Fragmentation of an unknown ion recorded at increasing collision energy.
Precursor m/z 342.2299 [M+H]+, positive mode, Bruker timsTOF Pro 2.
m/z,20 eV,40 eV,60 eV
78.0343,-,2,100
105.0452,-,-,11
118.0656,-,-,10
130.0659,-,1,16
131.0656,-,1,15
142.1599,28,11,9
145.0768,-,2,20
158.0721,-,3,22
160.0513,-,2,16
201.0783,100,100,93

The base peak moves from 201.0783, C10H9N4O+, at the lowest energy to 78.0343, C5H4N+, at the highest.
What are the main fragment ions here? 201.0783 C10H9N4O+, 160.0513 C8H6N3O+, 158.0721 C9H8N3+, 142.1599 C9H20N+, 78.0343 C5H4N+. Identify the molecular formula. C19H27N5O. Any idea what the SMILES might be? N(C)(CCC1CCCCC1)C(=O)Nc1cc(C)nn1-c1ccccn1.
